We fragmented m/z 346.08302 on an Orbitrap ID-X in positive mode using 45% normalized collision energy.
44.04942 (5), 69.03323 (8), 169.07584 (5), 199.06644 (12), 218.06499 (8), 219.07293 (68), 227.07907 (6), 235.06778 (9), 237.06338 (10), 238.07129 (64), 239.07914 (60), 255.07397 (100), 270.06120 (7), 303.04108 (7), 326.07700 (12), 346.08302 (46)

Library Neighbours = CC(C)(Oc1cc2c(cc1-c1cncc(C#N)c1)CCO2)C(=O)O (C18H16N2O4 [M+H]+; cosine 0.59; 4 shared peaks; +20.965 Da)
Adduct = [M+H]+
Formula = C14H14F3N3O2S
Fragments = 326.07700 C14H14F2N3O2S+; 239.07914 C12H10F3N2+; 219.07293 C12H9F2N2+
Smiles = CN(C)S(=O)(=O)c1ccc(Nc2cccc(C(F)(F)F)c2)nc1
